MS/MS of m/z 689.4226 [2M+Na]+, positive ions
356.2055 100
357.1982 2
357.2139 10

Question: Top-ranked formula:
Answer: C17H27N5O2
Question: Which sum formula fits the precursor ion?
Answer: C34H54N10NaO4+
Question: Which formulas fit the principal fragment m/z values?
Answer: 356.2055 C17H27N5NaO2+
Question: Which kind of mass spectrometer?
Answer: Bruker timsTOF Pro 2
Question: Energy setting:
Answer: 20 eV
Question: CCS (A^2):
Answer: 267.2
